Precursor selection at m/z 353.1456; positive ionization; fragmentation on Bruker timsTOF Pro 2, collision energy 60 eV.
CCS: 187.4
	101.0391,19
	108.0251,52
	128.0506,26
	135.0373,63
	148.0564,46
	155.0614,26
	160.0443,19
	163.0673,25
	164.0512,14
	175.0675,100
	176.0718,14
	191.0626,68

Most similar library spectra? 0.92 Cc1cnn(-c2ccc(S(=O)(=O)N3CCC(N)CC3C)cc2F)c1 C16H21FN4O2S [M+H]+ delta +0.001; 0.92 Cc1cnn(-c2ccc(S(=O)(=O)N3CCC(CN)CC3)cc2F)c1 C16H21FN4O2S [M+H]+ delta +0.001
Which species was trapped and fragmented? [M+H]+
Based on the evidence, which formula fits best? C16H21FN4O2S
Which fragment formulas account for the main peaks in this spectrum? 175.0675 C10H8FN2+; 163.0673 C9H8FN2+; 160.0443 C6H10NO2S+
What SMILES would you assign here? CNCC1CCCN1S(=O)(=O)c1ccc(-n2cc(C)cn2)c(F)c1
Library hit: ({1-[3-fluoro-4-(4-methyl-1H-pyrazol-1-yl)benzenesulfonyl]pyrrolidin-2-yl}methyl)(methyl)amine
